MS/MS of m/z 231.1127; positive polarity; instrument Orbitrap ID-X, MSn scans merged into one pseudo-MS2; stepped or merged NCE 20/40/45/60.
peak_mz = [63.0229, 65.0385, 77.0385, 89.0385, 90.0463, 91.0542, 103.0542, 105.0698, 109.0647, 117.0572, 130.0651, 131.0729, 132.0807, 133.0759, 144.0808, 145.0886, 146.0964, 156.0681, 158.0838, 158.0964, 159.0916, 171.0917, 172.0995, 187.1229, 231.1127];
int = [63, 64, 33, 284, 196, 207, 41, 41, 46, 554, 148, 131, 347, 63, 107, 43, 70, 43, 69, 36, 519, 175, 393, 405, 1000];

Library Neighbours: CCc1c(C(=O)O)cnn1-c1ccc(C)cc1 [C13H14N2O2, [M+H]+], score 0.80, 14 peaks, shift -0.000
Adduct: [M+H]+
Neutral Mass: 230.1055
Candidate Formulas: C13H14N2O2 (-0.5 ppm), C5H16ClFN6O (-1.7 ppm), C10H18ClF3 (+2.2 ppm), C6H14N8S (-3.4 ppm), C8H17F3N2S (-4.5 ppm); 6 CHNOPSFCl formulas within 5 ppm
Formula: C13H14N2O2
Fragments: 187.1229 C12H15N2+, 172.0995 C11H12N2+, 171.0917 C11H11N2+, 159.0916 C10H11N2+, 158.0838 C10H10N2+, 91.0542 C7H7+, 90.0463 C7H6+, 89.0385 C7H5+
Rdbe: 8
Smiles: CCc1c(C(=O)O)cnn1-c1cccc(C)c1
